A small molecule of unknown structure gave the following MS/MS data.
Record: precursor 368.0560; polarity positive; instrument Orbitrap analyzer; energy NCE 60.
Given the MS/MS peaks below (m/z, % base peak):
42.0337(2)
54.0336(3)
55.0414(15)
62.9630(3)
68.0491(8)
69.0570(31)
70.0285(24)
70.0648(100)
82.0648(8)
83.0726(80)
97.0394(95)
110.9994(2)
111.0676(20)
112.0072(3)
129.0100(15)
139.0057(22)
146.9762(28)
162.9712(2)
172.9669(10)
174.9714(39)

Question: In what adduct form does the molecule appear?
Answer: [M+H]+
Question: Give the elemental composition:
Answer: C16H15Cl2N3O3
Question: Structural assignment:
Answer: O=C(COc1ccc(Cl)cc1Cl)N1CCC(Oc2ccncn2)C1
